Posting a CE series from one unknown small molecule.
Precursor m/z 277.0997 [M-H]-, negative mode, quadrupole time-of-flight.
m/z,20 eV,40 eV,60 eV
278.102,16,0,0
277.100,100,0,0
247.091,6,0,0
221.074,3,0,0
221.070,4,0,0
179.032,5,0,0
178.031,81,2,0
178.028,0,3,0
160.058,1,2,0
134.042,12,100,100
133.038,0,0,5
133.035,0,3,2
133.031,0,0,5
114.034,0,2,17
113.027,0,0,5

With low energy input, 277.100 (C14H14FN2O3-) is the prominent product ion; with high energy input, 134.042 (C8H5FN-) is.
FORMULA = C14H15FN2O3
SMILES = O=C(c1cc2cc(F)ccc2[nH]1)N1CCOC(CO)C1
